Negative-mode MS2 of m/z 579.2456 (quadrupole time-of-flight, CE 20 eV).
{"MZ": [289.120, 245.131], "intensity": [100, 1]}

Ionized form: [2M-H]-
State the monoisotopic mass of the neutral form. 290.1267
Candidate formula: C15H18N2O4
Top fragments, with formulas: 289.120 C15H17N2O4-
Structure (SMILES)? CCN1CCCN(C(=O)c2cccc(C(=O)O)c2)CC1=O
